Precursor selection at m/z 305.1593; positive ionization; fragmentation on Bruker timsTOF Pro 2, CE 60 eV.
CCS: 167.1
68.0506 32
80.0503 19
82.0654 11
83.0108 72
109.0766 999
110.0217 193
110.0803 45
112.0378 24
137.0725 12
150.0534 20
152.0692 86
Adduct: [M+H]+
Formula: C13H19F3N4O
Fragments: 152.0692 C6H9F3N+, 110.0217 C3H3F3N+, 109.0766 C6H9N2+, 83.0108 C2H2F3+, 68.0506 C4H6N+
Smiles: Cc1n[nH]c(C)c1CC(=O)NC1CCN(CC(F)(F)F)C1
Name: 2-(3,5-dimethyl-1H-pyrazol-4-yl)-N-[1-(2,2,2-trifluoroethyl)pyrrolidin-3-yl]acetamide
